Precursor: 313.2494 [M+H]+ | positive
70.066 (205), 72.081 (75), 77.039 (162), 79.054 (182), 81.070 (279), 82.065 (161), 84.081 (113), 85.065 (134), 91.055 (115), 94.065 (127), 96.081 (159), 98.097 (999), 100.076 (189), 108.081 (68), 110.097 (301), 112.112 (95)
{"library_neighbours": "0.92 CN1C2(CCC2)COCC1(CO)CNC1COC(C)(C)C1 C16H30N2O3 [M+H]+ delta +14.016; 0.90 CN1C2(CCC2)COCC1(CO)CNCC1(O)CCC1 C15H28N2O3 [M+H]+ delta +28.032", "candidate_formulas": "C17H32N2O3 (+2.7 ppm), C15H29FN6 (-5.3 ppm), C17H32F4 (-6.1 ppm); 5 CHNOPSFCl formulas within 10 ppm", "formula": "C17H32N2O3", "fragments": "110.097 C7H12N+; 100.076 C5H10NO+; 98.097 C6H12N+; 81.070 C6H9+; 70.066 C4H8N+", "groups": "alcohol; methoxy; secondary amine; tertiary amine; morpholine", "smiles": "COC1(C(C)NCC2(CO)COCC3(CCC3)N2C)CCC1", "name": "[6-({[1-(1-methoxycyclobutyl)ethyl]amino}methyl)-5-methyl-8-oxa-5-azaspiro[3.5]nonan-6-yl]methanol", "instrument": "Bruker timsTOF Pro 2", "collision_energy": "60 eV", "ccs": "173.8"}
